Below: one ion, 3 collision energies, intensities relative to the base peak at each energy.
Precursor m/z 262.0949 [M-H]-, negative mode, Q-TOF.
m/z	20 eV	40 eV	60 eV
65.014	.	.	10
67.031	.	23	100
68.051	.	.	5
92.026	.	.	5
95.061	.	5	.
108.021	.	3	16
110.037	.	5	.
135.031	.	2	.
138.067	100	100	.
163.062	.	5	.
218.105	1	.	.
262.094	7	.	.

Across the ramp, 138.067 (C6H8N3O-) is the base peak at the low end and 67.031 (C3H3N2-) at the high end.
Annotate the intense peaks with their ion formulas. 138.067 C6H8N3O-, 108.021 C4H2N3O-, 67.031 C3H3N2-, 65.014 C3HN2-
Deduce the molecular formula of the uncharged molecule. C11H13N5O3
Which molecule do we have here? 2-[3-(1-ethyl-1H-pyrazole-5-amido)-1H-pyrazol-1-yl]acetic acid
Propose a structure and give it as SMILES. CCn1nccc1C(=O)Nc1ccn(CC(=O)O)n1
